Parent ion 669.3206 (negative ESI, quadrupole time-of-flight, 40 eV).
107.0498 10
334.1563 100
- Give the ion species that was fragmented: [2M-H]-
- Mass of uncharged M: 335.1634
- What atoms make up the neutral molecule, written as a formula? C20H21N3O2
- Precursor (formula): C40H41N6O4-
- Assigned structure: Cc1cc(C)n(-c2ccccc2CNC(=O)Cc2cccc(O)c2)n1
